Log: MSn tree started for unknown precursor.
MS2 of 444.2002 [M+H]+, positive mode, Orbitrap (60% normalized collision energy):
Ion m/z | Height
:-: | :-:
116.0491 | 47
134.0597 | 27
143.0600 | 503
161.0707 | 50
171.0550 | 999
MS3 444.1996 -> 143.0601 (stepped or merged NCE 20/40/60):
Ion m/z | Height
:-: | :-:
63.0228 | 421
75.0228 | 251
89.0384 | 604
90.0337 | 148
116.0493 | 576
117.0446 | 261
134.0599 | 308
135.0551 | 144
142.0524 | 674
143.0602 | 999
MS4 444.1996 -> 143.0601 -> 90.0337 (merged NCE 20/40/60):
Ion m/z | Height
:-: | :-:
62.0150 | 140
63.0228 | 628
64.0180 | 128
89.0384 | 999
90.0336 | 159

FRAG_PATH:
C23H25F3N5O+ -(C14H18F3N3O)-> C9H7N2+ -(C3H3N)-> C6H4N+
Question: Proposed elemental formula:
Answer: C23H24F3N5O
Question: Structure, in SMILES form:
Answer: CN(CC1CCN(C(=O)c2cccc(-n3cccn3)c2)CC1)c1cc(C(F)(F)F)ccn1
